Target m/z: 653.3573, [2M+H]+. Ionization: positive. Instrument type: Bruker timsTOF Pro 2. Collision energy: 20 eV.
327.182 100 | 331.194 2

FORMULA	C18H22N4O2
FRAGMENTS	327.182 C18H23N4O2+
SMILES	Cc1cccc(N2CC(C(=O)Nc3[nH]nc(C)c3C)CC2=O)c1C
NAME	N-(3,4-dimethyl-1H-pyrazol-5-yl)-1-(2,3-dimethylphenyl)-5-oxopyrrolidine-3-carboxamide
